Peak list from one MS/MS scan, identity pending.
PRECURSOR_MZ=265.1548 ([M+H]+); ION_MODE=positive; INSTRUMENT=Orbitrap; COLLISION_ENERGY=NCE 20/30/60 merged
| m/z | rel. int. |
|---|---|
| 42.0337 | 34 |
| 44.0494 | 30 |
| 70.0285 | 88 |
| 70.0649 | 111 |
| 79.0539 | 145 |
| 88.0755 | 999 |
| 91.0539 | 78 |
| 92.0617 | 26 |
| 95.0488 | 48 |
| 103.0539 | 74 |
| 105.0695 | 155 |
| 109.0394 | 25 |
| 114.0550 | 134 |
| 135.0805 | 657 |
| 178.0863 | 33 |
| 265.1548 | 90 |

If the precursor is [M+H]+, then M = 265.1548 - 1.0073 = 264.1475 Da.
Candidates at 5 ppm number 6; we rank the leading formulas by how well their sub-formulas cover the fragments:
C14H20N2O3 +0.5 ppm, 100%
C8H21N6O2P +4.4 ppm, 87%
C7H20N8OS -2.1 ppm, 57%
C11H21FN2O4 -3.8 ppm, 53%
Top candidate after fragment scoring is C14H20N2O3 at +0.5 ppm with RDBE 6.
What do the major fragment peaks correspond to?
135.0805 C9H11O+, loss of C5H10N2O2
114.0550 C5H8NO2+, loss of C9H13NO
105.0695 C8H9+, loss of C6H12N2O3
88.0755 C4H10NO+, loss of C10H11NO2
79.0539 C6H7+, loss of C8H14N2O3
70.0649 C4H8N+, loss of C10H13NO3
70.0285 C3H4NO+, loss of C11H17NO2
Fragments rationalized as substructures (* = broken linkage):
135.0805 *Cc1cc(C)cc(OC)c1
114.0550 *C(=O)N1CCOCC1
105.0695 *Cc1cc(*)cc(C)c1
88.0755 *N1CCOCC1
The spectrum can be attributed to N-[(3-methoxy-5-methylphenyl)methyl]morpholine-4-carboxamide, C14H20N2O3, COc1cc(C)cc(CNC(=O)N2CCOCC2)c1.
